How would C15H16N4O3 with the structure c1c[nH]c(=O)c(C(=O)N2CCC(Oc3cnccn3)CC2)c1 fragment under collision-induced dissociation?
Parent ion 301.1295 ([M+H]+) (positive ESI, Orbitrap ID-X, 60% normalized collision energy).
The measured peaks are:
• 56.0492,2% C3H6N+
• 67.0539,4% C5H7+
• 84.0804,14% C5H10N+
• 112.0390,9%
• 122.0233,34% C6H4NO2+
• 140.0339,100%
• 151.0498,2% C7H7N2O2+
